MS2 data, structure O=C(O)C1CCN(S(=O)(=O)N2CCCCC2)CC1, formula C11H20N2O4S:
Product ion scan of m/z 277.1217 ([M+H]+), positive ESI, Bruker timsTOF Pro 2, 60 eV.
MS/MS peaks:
strong (>30%): 84.082
medium (5-30%): 80.051 82.066
weak (<5%): 83.074 86.098 94.066
Ion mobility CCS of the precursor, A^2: 155.4
